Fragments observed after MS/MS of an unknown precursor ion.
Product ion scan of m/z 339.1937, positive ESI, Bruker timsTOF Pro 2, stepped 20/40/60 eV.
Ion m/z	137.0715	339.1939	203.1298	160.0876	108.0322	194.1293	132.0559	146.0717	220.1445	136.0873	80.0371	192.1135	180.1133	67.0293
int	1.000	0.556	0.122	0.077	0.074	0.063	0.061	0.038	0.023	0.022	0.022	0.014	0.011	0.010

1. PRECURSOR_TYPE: [M+H]+
2. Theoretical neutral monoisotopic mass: 338.1855
3. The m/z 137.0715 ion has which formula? C7H9N2O+
4. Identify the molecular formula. C18H22N6O
5. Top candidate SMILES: CCCc1cc(C(=O)N2CCCN(c3ncccc3C#N)CC2)[nH]n1
